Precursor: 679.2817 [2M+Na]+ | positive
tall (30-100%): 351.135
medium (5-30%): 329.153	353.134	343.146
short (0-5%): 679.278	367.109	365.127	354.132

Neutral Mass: 328.1457
Formula: C15H24N2O4S
Instrument: Bruker timsTOF Pro 2
Collision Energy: 20 eV
Ccs: 259.3
